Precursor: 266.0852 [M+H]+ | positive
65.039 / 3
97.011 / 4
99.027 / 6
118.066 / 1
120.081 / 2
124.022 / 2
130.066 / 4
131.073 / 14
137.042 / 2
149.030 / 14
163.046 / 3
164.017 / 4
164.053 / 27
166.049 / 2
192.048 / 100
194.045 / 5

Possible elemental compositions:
C7H14F3NO6 (+2.3 ppm), C13H15NO3S (+2.5 ppm), C11H17F2NS2 (+3.3 ppm), C7H16N5O2PS (+6.4 ppm); 21 CHNOPSFCl formulas within 10 ppm
Assigned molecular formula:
C13H15NO3S
Interpreted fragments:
192.048 C10H10NOS+, 164.053 C9H10NS+, 164.017 C8H6NOS+, 149.030 C8H7NS+
Interpret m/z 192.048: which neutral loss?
C3H6O2
Ring/double-bond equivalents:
7
Report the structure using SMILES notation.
CCOC(=O)C(C)(C)c1csc(-c2ccco2)n1
Instrument:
Bruker timsTOF Pro 2
Which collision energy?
40 eV
Collision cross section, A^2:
157.3
